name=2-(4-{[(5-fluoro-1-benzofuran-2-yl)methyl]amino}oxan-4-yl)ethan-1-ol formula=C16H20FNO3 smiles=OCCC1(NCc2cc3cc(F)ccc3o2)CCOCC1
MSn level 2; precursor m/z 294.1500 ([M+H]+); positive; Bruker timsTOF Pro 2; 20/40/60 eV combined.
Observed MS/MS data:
- Large (>30%): 149.040
- Medium (5-30%): 294.151, 101.039, 93.070, 81.070, 77.039
- Small (<5%): 232.109, 166.067, 99.080, 91.055, 79.054
